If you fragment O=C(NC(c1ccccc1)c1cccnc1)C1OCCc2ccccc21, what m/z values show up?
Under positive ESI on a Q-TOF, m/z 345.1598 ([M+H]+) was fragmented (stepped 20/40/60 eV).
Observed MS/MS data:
TALL [> 30 %]	345.160 [C22H21N2O2+]; 168.081 [C12H10N+]; 133.065 [C9H9O+]
MEDIUM [5–30 %]	167.074 [C12H9N+]; 115.055 [C9H7+]; 105.070 [C8H9+]
SHORT [≤ 5 %]	141.071; 103.055 [C8H7+]; 91.055 [C7H7+]; 79.055 [C6H7+]; 77.039 [C6H5+]
Collision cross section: 187.8
